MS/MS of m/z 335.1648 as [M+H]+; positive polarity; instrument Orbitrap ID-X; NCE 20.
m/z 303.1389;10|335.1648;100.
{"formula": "C15H22N6OS", "precursor_ion": "C15H23N6OS+", "neutral_losses": "CH4O (methanol) to 303.1389", "smiles": "CCc1c(C)ncnc1N1CCN(c2nc(COC)ns2)CC1", "name": "5-ethyl-4-{4-[3-(methoxymethyl)-1,2,4-thiadiazol-5-yl]piperazin-1-yl}-6-methylpyrimidine"}
